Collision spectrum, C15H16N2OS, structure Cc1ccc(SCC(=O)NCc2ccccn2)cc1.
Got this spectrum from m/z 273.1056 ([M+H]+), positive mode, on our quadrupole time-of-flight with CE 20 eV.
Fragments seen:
S > 30 %: [109.076 / 273.106]
M 5–30 %: [92.050 / 131.061 / 137.043 / 255.096]
Collision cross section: 160.8
